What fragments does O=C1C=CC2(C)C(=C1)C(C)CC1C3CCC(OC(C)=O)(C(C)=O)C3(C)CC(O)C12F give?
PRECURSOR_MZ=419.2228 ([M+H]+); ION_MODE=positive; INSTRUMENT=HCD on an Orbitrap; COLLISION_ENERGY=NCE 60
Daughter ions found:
43.018 56
91.054 37
93.070 21
95.085 27
105.070 42
107.085 29
119.085 28
121.064 50
135.080 100
159.080 26
161.096 60
185.096 37
222.104 29
237.128 20
249.127 26
263.143 20
